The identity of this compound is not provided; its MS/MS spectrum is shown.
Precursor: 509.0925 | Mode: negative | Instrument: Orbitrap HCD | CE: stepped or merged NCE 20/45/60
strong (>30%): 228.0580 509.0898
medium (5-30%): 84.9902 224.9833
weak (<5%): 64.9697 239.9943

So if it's [M-H]-, the molecule itself is 509.0925 + 1.0073 = 510.0998 Da.
formula_candidates=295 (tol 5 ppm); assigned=C24H22ClF3N2O3S; error=+1.2 ppm; rdbe=13
Major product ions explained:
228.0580 C14H11ClN-, loss of C10H10F3NO3S
84.9902 CF3O-, loss of C23H21ClN2O2S
Rough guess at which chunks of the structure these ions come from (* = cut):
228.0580 *N1c2ccccc2CCc2ccc(Cl)cc21
84.9902 *OC(F)(F)F
Compound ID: RTC-5; molecular formula C24H22ClF3N2O3S; SMILES O=S(=O)(NCCCN1c2ccccc2CCc2ccc(Cl)cc21)c1ccc(OC(F)(F)F)cc1
